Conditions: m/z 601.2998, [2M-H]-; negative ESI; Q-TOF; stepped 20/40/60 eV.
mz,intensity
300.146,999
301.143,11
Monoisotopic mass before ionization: 301.1539
Formula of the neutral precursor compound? C15H19N5O2
